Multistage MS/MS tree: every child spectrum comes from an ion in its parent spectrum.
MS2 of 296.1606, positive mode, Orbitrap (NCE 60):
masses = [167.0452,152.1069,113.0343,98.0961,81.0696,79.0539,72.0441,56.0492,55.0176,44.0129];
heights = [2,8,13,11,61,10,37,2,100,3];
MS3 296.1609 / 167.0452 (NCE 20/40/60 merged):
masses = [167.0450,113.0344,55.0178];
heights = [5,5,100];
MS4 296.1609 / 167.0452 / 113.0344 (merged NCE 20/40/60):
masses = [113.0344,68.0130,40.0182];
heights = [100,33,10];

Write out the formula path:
C14H22N3O4+, minus C7H15NO gives C7H7N2O3+, minus C3H2O gives C4H5N2O2+
Question: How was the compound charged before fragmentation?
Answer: [M+H]+
Question: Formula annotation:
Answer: C14H21N3O4
Question: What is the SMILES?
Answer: COC1CCCC(NC(=O)CCn2cc[nH]c(=O)c2=O)C1
